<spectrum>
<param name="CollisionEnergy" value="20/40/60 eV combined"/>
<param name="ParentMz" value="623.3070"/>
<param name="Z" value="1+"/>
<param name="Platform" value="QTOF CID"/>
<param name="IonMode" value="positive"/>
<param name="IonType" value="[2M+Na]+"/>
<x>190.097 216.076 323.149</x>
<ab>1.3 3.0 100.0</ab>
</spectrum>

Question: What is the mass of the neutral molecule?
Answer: 300.1586
Question: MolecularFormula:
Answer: C16H20N4O2
Question: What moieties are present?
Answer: amide; alcohol; pyrazole
Question: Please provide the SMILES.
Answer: Cc1cnn(C2C(O)CC2NC(=O)c2[nH]ccc2C2CC2)c1
Question: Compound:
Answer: 3-cyclopropyl-N-[(1S,2R,3R)-3-hydroxy-2-(4-methyl-1H-pyrazol-1-yl)cyclobutyl]-1H-pyrrole-2-carboxamide
